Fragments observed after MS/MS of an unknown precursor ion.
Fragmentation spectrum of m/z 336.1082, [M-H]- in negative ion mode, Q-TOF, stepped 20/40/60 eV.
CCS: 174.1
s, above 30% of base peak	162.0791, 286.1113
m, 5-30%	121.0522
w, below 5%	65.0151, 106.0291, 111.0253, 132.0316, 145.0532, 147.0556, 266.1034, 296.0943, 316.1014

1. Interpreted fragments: 286.1113 C14H13FN5O-, 111.0253 C6H4FO-
2. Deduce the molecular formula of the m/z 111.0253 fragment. C6H4FO-
3. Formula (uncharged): C15H14F3N5O
4. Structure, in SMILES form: Cc1nc(NCc2c(F)cccc2OC(F)F)c2cnn(C)c2n1
